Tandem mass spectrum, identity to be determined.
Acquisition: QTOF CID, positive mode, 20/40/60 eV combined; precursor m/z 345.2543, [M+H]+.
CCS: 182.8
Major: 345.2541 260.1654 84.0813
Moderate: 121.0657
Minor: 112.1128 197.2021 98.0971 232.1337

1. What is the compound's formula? C21H32N2O2
2. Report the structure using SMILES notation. COc1ccc(CC(=O)N2CCCCC2CCN2CCCCC2)cc1
3. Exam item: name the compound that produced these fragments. 2-(4-methoxyphenyl)-1-{2-[2-(piperidin-1-yl)ethyl]piperidin-1-yl}ethan-1-one
